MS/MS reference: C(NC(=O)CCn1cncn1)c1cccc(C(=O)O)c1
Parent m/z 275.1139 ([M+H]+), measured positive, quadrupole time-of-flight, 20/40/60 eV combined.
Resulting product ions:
77.0395:9[C6H5+] 79.0549:4[C6H7+] 89.0394:4[C7H5+] 91.0549:3[C7H7+] 106.0659:2[C7H8N+] 107.0501:7[C7H7O+] 124.0511:4[C5H6N3O+] 130.0659:5[C9H8N+] 135.0450:70[C8H7O2+] 158.0718:3 188.0715:21[C11H10NO2+] 206.0817:24[C11H12NO3+] 257.1039:100[C13H13N4O2+] 275.1149:15[C13H15N4O3+]
